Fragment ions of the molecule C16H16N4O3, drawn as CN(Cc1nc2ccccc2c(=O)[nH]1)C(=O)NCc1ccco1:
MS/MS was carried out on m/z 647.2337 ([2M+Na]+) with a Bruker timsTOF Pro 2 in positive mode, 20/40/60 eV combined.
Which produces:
212.0830:23
213.0785:4 [C11H9N4O+]
335.1124:100 [C16H16N4NaO3+]
Ion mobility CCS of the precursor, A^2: 229.6
